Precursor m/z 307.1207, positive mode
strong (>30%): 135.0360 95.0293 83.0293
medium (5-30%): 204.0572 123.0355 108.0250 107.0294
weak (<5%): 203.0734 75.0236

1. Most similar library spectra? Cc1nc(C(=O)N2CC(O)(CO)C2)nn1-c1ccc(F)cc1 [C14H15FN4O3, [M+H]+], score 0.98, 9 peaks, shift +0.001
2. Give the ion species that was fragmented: [M+H]+
3. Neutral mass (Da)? 306.1128
4. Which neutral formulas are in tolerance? C16H19ClN2O2 (-0.3 ppm), C14H15FN4O3 (+2.0 ppm), C9H15F5N4O2 (+6.2 ppm), C14H15F5N2 (-6.9 ppm), C17H22OS2 (+7.2 ppm); 45 CHNOPSFCl formulas within 10 ppm
5. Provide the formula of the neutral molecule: C14H15FN4O3
6. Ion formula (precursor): C14H16FN4O3+
7. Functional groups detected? amide; benzene ring; aryl fluoride
8. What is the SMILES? c1cc(F)ccc1-n1nc(C(=O)NCC2COCO2)nc1C
9. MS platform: Bruker timsTOF Pro 2
10. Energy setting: 60 eV
11. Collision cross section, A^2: 173.2
